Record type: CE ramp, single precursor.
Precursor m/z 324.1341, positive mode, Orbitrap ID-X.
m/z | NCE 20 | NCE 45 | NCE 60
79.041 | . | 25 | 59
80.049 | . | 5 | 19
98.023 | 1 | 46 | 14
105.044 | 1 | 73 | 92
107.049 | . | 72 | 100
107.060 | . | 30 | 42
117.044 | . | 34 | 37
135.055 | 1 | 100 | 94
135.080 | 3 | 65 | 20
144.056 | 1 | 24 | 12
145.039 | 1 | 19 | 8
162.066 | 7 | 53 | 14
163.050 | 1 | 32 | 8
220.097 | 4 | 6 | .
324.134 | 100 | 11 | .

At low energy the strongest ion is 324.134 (C18H18N3O3+), but at high energy 107.049 (C7H7O+) outgrows it.
{"adduct": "[M+H]+", "fragments": "162.066 C8H8N3O+; 145.039 C8H5N2O+; 144.056 C8H6N3+; 135.080 C9H11O+; 117.044 C7H5N2+; 107.049 C7H7O+; 80.049 C5H6N+; 79.041 C5H5N+", "formula": "C18H17N3O3", "smiles": "CCOc1ccc(CC(=O)Nc2cc(-c3cccnc3)no2)cc1", "name": "2-(4-ETHOXYPHENYL)-N-[3-(PYRIDIN-3-YL)-1,2-OXAZOL-5-YL]ACETAMIDE"}
